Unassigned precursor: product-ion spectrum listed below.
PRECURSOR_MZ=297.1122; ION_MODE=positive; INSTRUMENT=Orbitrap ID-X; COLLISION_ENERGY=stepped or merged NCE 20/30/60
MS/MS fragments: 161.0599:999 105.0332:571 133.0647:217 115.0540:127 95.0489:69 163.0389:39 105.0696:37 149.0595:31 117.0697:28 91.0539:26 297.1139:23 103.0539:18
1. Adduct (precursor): [M+H]+
2. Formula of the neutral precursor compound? C18H16O4
3. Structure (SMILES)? O=C(CCC(=O)c1ccc2c(c1)OCCO2)c1ccccc1
4. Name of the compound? Dalosirvat
